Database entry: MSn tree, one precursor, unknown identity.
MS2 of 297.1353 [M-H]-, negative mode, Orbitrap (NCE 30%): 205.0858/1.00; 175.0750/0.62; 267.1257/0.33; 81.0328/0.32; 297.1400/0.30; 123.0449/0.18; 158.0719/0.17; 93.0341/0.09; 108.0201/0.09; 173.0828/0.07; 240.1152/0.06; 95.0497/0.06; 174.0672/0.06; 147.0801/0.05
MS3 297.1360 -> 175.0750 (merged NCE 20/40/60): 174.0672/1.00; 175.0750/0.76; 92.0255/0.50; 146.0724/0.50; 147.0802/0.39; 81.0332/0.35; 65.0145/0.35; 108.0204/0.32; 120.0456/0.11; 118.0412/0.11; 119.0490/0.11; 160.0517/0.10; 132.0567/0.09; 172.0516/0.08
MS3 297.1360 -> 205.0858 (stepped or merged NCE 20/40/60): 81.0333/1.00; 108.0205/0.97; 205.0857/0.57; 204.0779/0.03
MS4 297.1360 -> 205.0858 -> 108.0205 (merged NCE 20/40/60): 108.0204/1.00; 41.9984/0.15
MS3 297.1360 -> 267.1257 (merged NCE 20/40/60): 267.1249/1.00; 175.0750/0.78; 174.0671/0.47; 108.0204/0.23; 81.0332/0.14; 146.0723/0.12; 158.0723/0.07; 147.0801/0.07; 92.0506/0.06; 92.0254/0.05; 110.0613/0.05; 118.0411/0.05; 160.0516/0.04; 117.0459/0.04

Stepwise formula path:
C16H17N4O2- -(C7H8NO)-> C9H9N3O-
C16H17N4O2- -(C6H6N)-> C10H11N3O2- -(C6H9O)-> C4H2N3O-
C16H17N4O2- -(CH2O)-> C15H15N4O-
formula: C16H18N4O2
smiles: O=C(Nc1cnn(Cc2ccncc2)c1)C1CC12CCOC2
